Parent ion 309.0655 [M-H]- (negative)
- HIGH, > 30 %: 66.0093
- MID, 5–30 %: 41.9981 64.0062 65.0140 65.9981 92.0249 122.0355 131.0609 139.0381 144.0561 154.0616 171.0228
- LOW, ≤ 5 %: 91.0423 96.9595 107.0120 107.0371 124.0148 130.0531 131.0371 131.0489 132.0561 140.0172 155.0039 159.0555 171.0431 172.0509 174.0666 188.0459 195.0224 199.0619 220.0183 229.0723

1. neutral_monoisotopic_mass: 310.0736
2. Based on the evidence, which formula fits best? C12H14N4O4S
3. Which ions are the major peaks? 171.0228 C6H7N2O2S-, 154.0616 C6H8N3O2-, 139.0381 C5H5N3O2-, 122.0355 C5H4N3O-, 92.0249 C4H2N3-
4. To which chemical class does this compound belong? Benzene and substituted derivatives / Benzenesulfonamides
5. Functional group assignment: methoxy, aniline nitrogen, sulfonamide, benzene ring, pyrimidine
6. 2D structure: O(C)c1nc(NS(=O)(=O)c2ccc(N)cc2)cc(OC)n1
7. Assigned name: sulfadimethoxine
8. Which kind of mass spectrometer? Orbitrap ID-X
9. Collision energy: NCE 60%
